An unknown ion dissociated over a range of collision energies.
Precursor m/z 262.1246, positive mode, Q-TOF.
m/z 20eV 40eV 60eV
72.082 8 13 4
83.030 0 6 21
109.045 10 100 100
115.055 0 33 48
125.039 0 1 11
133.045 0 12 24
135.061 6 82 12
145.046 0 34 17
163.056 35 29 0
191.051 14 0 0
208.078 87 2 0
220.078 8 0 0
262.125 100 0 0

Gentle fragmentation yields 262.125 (C15H17FNO2+) as the main ion, while stronger fragmentation makes 109.045 (C7H6F+) the main ion.
ADDUCT	[M+H]+
FRAGMENTS	208.078 C11H11FNO2+, 191.051 C11H8FO2+, 163.056 C10H8FO+, 145.046 C10H6F+, 135.061 C9H8F+, 133.045 C9H6F+, 125.039 C10H5+, 115.055 C9H7+
FORMULA	C15H16FNO2
SMILES	C=C(C)CN1C(=O)CC(Cc2ccc(F)cc2)C1=O
